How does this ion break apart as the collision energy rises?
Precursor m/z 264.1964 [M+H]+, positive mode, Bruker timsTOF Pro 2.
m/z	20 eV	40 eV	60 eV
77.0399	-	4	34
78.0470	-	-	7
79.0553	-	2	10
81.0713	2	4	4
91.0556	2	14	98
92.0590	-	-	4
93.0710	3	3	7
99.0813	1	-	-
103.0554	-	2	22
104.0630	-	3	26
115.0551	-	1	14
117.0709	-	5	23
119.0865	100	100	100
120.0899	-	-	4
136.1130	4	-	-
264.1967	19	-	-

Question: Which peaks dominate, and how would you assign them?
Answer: 119.0865 C9H11+, 117.0709 C9H9+, 115.0551 C9H7+, 104.0630 C8H8+, 103.0554 C8H7+, 91.0556 C7H7+, 77.0399 C6H5+
Question: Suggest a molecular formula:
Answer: C16H25NO2
Question: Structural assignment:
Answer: Cc1cccc(C)c1CNC1(CCO)CCOCC1
Question: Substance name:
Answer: 2-(4-{[(2,6-dimethylphenyl)methyl]amino}oxan-4-yl)ethan-1-ol
